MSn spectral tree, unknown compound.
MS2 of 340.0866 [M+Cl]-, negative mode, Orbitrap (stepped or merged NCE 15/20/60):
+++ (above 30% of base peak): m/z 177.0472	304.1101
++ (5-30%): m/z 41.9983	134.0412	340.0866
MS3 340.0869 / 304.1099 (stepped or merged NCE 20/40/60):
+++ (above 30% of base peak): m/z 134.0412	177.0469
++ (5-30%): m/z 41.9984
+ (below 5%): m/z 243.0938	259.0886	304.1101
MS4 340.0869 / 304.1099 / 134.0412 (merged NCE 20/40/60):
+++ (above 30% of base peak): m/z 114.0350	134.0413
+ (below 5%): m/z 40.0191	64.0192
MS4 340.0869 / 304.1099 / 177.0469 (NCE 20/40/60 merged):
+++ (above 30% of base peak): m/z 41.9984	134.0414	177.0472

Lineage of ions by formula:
C15H16ClFN3O3-, minus ClH gives C15H15FN3O3-, minus C7H10N2O3 gives C8H5FN-
C15H16ClFN3O3-, minus ClH gives C15H15FN3O3-, minus C6H9NO2 gives C9H6FN2O-
FORMULA: C15H16FN3O3
SMILES: O=C(N)C1(O)CCN(C(=O)c2cc3c(F)cccc3[nH]2)CC1
